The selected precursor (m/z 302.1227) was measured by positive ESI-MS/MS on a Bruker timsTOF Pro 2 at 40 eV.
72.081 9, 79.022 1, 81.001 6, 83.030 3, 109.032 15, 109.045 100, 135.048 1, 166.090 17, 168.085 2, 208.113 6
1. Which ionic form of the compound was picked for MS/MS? [M+H]+
2. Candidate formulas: C7H20FN7OS2 (-0.2 ppm), C14H20FNO3S (+2.1 ppm), C12H22F3NS2 (+2.8 ppm), C14H17F2NO4 (+9.5 ppm); 33 CHNOPSFCl formulas within 10 ppm
3. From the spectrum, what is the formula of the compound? C14H20FNO3S
4. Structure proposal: CCS(=O)(=O)CC(C)N(C)C(=O)Cc1ccccc1F
